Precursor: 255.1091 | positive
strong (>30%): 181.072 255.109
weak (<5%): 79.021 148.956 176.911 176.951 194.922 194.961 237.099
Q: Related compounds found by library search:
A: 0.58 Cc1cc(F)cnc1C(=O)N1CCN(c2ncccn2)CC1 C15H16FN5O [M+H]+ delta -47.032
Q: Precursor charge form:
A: [M+H]+
Q: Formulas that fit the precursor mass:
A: C10H20ClFN2S (-0.6 ppm), C10H14N4O4 (+1.3 ppm), C10H22O3S2 (+3.1 ppm), C11H10N8 (-4.0 ppm), C13H13F3N2 (-5.0 ppm); 7 CHNOPSFCl formulas within 5 ppm
Q: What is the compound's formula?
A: C10H14N4O4
Q: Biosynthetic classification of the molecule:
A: Alkaloids > Pseudoalkaloids > Purine alkaloids
Q: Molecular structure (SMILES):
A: Cn1c(=O)c2c(ncn2CC(O)CO)n(C)c1=O
Q: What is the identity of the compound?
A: dyphylline
Q: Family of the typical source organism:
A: Rutaceae
Q: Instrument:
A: Orbitrap ID-X
Q: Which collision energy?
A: NCE 20
